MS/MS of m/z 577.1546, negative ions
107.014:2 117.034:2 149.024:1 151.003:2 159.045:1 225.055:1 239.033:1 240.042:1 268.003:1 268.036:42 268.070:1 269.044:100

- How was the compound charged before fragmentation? [M-H]-
- Write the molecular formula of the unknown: C27H30O14
- Chemotaxonomic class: Phenylpropanoids and polyketides > Flavonoids > Flavonoid glycosides
- Identify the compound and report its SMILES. CC1OC(Oc2ccc(-c3cc(=O)c4c(O)cc(OC5OC(CO)C(O)C(O)C5O)cc4o3)cc2)C(O)C(O)C1O
- MS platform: Orbitrap ID-X
- CE: NCE 60%
